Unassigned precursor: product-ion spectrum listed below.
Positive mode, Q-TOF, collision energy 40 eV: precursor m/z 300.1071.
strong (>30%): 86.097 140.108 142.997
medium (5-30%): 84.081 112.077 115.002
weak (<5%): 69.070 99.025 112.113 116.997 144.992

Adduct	[M+H]+
Formula	C14H18FNO3S
Name	3-(2-fluorobenzenesulfonyl)-1-(piperidin-1-yl)propan-1-one
Smiles	O=C(CCS(=O)(=O)c1ccccc1F)N1CCCCC1
